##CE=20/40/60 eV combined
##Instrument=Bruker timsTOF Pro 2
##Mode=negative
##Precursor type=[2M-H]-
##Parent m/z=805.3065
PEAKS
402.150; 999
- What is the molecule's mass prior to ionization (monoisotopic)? 403.1566
- Molecular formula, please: C20H25N3O4S
- Parent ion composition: C40H49N6O8S2-
